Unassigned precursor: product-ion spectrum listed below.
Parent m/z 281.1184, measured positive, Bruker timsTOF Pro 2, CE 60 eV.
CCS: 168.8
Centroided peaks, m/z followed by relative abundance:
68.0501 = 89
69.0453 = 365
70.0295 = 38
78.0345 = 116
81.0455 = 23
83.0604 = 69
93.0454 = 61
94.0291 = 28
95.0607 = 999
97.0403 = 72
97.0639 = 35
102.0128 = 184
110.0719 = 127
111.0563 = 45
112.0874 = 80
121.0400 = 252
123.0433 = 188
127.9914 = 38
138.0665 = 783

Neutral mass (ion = [M+H]+): 281.1184 - 1.0073 = 280.1111 Da.
Of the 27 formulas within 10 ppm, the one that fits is C11H16N6OS (+1.8 ppm, RDBE 7).
Top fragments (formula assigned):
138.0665 C6H8N3O+, loss of C5H9N3S
121.0400 C6H5N2O+, loss of C5H12N4S
110.0719 C5H8N3+, loss of C6H9N3OS
102.0128 C2H4N3S+, loss of C9H13N3O
95.0607 C5H7N2+, loss of C6H10N4OS
Likely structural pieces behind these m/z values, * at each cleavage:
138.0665 *C(=O)Nc1c(C)nn(*)c1C
110.0719 *Nc1c(C)nn(*)c1C
102.0128 *Nc1nncs1
95.0607 *c1c(C)nn(*)c1C
The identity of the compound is Cc1nn(C(C)C)c(C)c1NC(=O)Nc1nncs1, formula C11H16N6OS.
